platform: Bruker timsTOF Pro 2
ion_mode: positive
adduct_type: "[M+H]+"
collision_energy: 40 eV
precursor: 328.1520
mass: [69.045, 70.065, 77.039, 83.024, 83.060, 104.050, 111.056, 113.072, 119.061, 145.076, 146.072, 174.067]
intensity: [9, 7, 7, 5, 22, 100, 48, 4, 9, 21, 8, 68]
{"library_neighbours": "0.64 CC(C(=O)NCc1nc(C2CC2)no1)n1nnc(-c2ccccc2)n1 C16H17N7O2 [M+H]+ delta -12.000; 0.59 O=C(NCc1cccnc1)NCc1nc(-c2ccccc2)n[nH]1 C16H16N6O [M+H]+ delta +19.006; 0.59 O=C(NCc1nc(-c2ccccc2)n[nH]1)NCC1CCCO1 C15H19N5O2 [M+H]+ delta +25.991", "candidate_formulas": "C15H17N7O2 (+1.1 ppm), C23H18FN (+7.3 ppm), C10H23FN5O4P (-7.5 ppm), C16H26NO2PS (+7.8 ppm), C14H24F3NO2S (-10.0 ppm); 41 CHNOPSFCl formulas within 10 ppm", "formula": "C15H17N7O2", "diagnostic_ions": "77.039 = phenyl", "smiles": "Cc1noc(C(C)NC(=O)C(C)n2nnc(-c3ccccc3)n2)n1", "name": "N-[1-(3-methyl-1,2,4-oxadiazol-5-yl)ethyl]-2-(5-phenyl-2H-1,2,3,4-tetrazol-2-yl)propanamide"}
